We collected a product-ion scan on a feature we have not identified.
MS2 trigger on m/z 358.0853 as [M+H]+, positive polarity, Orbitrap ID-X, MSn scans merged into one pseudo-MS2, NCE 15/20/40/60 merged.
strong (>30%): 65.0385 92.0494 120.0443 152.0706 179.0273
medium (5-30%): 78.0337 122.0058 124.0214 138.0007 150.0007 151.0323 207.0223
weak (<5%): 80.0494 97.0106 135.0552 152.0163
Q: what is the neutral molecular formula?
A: C17H15N3O4S
Q: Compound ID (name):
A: methyl 2-({[(3-cyano-4-methyl-6-oxo-1,6-dihydro-2-pyridinyl)sulfanyl]acetyl}amino)benzoate
Q: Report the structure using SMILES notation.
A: c1c(C)c(C#N)c(SCC(=O)Nc2ccccc2C(=O)OC)[nH]c1=O
